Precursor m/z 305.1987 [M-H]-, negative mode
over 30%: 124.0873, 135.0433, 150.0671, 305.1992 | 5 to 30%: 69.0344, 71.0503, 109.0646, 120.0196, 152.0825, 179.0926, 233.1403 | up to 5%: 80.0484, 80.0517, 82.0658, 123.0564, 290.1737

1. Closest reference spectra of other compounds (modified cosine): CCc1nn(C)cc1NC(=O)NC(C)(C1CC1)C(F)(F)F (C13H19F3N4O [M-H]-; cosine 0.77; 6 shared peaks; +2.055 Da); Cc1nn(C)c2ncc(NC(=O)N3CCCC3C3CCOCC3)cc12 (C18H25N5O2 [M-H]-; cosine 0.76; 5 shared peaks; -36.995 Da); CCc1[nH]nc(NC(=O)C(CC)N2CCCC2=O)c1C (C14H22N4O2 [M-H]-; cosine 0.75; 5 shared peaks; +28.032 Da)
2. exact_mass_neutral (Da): 306.2056
3. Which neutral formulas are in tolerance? C16H26N4O2 (+1.3 ppm), C16H34OS2 (+2.8 ppm), C14H31N2O3P (-4.1 ppm), C15H30O6 (+5.7 ppm); 11 CHNOPSFCl formulas within 10 ppm
4. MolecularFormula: C16H26N4O2
5. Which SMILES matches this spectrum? CCc1cc(NC(=O)N2CCC(OCC3CC3)CC2)n(C)n1
6. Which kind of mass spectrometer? Bruker timsTOF Pro 2
7. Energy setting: 40 eV
8. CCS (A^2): 189.3
